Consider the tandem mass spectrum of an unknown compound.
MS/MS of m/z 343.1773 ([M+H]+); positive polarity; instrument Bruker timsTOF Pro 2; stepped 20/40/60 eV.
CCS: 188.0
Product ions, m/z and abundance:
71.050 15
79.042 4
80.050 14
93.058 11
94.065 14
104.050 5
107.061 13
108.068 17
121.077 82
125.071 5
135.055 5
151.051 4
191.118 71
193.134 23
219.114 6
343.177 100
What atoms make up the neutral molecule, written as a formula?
C18H22N4O3
2D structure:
COc1ncccc1NC(=O)N(Cc1ccncc1)CC1CCCO1
